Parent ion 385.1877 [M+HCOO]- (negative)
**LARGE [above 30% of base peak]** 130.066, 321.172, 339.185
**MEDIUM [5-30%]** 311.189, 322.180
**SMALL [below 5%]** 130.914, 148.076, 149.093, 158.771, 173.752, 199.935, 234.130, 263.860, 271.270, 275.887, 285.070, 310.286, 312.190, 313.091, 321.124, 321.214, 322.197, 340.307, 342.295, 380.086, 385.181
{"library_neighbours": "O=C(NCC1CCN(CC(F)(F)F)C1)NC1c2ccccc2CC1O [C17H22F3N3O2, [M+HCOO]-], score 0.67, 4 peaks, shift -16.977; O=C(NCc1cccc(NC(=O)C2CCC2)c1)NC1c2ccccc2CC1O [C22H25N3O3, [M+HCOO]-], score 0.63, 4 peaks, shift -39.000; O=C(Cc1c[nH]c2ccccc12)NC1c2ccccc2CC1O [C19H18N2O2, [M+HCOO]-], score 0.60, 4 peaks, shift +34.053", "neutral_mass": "340.1899", "formula": "C19H24N4O2", "fragments": "339.185 C19H23N4O2-; 321.172 C19H21N4O-; 311.189 C18H23N4O-; 130.066 C9H8N-", "neutral_losses": "CH2O2 (formic acid from the adduct) to 339.185", "groups": "alcohol, urea, benzene ring, pyrazole", "smiles": "O=C(NCc1ccn(C2CCCC2)n1)NC1c2ccccc2CC1O", "instrument": "Bruker timsTOF Pro 2", "collision_energy": "20 eV", "ccs": "203.4"}
